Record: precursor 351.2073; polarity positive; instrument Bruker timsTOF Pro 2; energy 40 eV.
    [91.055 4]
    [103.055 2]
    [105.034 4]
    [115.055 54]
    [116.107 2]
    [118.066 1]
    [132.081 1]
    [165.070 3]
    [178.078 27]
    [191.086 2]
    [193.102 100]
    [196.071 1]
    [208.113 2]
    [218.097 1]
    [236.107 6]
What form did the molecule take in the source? [M+H]+
State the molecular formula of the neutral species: C22H26N2O2
Top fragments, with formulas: 236.107 C16H14NO+; 193.102 C15H13+; 178.078 C14H10+; 115.055 C9H7+; 91.055 C7H7+
Q: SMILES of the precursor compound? O=C(NCCC1CCOC1)N1Cc2ccccc2CC1c1ccccc1
